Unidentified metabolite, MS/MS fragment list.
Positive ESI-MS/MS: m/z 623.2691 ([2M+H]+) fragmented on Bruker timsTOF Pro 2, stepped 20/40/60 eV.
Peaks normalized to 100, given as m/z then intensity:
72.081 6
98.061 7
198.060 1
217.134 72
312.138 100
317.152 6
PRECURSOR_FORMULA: C28H43N6O6S2+
Can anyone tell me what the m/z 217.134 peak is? C13H17N2O+
Assigned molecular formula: C14H21N3O3S
Substructures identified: sulfonamide, urea, benzene ring, pyrrolidine
Give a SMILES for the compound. CNS(=O)(=O)Cc1ccc(CNC(=O)N2CCCC2)cc1
